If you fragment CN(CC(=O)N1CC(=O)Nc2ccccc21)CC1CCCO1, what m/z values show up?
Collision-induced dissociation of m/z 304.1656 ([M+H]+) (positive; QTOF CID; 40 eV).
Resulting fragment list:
83.0496:36 84.0812:608 85.0651:113 100.0761:33 128.1076:999 133.0770:22 161.0718:27
